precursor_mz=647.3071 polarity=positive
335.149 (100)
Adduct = [2M+Na]+
Formula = C17H20N4O2
Precursor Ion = C34H40N8NaO4+
Instrument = Bruker timsTOF Pro 2
Collision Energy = stepped 20/40/60 eV
Ccs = 263.0
